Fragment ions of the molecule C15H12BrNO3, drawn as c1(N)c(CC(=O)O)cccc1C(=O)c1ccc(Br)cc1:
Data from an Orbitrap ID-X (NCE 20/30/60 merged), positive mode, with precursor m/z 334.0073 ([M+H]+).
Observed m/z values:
288.002 100
132.044 36
315.996 29
150.054 27
209.083 26
180.080 24
104.049 20
208.075 18
182.944 14
334.007 11
181.088 7
95.049 6
160.039 5
172.959 2
